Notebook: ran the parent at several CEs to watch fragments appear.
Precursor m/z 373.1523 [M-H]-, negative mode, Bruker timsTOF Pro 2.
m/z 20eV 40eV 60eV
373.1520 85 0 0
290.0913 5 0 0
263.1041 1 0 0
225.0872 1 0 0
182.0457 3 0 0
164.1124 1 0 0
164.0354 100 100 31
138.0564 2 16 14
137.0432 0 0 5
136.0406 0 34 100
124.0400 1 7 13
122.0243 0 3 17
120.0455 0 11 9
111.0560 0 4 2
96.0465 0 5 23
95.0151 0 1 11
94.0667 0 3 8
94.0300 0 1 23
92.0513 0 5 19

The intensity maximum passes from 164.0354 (C8H6NO3-) at low energy to 136.0406 (C7H6NO2-) at high energy.
Write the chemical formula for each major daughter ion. 164.0354 C8H6NO3-, 138.0564 C7H8NO2-, 136.0406 C7H6NO2-, 124.0400 C6H6NO2-, 122.0243 C6H4NO2-, 120.0455 C7H6NO-, 96.0465 C5H6NO-, 95.0151 C5H3O2-. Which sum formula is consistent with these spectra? C18H22N4O5. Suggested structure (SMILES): Cc1cc(O)cc(=O)n1CC(=O)N1CCOC(C)C1c1nc(C2CC2)no1.
